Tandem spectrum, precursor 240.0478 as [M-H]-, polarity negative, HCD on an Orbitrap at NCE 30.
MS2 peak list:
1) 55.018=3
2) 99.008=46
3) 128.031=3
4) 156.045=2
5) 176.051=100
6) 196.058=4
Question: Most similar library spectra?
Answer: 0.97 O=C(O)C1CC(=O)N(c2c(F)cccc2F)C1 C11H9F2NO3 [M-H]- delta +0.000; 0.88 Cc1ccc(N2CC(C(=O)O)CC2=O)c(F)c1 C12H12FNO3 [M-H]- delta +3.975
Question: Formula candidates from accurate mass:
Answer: C11H9F2NO3 (+0.1 ppm), C9H11F4NS (+1.0 ppm), C8H16ClNO3S (+4.7 ppm); 11 CHNOPSFCl formulas within 5 ppm
Question: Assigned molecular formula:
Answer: C11H9F2NO3
Question: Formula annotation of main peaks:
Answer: 196.058 C10H8F2NO-, 176.051 C10H7FNO-, 128.031 C6H4F2N-, 99.008 C4H3O3-, 55.018 C3H3O-
Question: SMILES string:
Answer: O=C(O)C1CC(=O)N(c2ccc(F)cc2F)C1
